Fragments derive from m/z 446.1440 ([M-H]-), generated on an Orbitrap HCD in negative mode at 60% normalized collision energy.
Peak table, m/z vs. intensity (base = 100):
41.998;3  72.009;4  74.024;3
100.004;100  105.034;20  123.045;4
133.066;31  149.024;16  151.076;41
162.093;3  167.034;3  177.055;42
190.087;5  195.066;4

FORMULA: C22H25NO9
SMILES: O=C(NC(C(=O)O)C(C)O)c1c(C)cc(OC(=O)c2c(C)c(C)c(O)c(C)c2O)cc1O
